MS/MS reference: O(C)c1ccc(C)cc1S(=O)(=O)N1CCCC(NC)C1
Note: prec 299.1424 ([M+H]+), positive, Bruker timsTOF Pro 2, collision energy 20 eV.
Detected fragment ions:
[299.143, 0.63]
[268.101, 1.00]
[214.053, 0.21]
[185.027, 0.28]
[98.060, 0.04]
[82.065, 0.02]
Ion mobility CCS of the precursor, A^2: 168.1
